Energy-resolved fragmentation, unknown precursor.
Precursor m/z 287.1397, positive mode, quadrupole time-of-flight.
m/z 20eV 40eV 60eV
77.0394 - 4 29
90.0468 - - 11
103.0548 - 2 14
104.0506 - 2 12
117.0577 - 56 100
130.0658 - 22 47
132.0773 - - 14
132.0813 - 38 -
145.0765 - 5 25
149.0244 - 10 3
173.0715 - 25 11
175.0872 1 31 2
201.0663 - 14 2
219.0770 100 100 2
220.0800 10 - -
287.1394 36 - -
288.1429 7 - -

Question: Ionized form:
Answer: [M+H]+
Question: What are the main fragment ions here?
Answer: 219.0770 C11H11N2O3+; 201.0663 C11H9N2O2+; 175.0872 C10H11N2O+; 173.0715 C10H9N2O+; 145.0765 C9H9N2+; 103.0548 C8H7+; 90.0468 C7H6+; 77.0394 C6H5+
Question: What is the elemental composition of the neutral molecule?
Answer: C16H18N2O3
Question: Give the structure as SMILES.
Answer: Cc1c[nH]c(=O)n1-c1ccc(C(=O)OC2CCCC2)cc1
